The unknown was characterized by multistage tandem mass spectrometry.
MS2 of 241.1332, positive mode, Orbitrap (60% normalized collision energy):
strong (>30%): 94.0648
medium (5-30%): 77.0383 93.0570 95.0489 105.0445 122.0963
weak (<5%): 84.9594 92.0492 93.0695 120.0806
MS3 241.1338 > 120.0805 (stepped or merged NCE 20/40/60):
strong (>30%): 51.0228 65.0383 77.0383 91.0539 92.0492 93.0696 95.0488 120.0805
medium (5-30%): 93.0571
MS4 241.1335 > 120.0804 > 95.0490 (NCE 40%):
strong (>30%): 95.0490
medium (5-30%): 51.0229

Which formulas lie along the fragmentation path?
C15H17N2O+ -(C7H7NO)-> C8H10N+
1. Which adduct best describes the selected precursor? [M+H]+
2. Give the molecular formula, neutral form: C15H16N2O
3. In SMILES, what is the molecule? CCc1ccc(NC(=O)Nc2ccccc2)cc1
4. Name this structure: INH14
